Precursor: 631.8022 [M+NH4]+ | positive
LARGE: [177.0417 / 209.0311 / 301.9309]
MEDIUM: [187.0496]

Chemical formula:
C11H9I3N2O4
Precursor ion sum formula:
C11H13I3N3O4+
Functional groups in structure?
carboxylic acid; amide; benzene ring
In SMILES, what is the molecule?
CNC(=O)c1c(I)c(NC(C)=O)c(I)c(C(=O)O)c1I
Chemical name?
iotalamic acid
Instrument:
Orbitrap ID-X
CE:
merged NCE 15/20/60
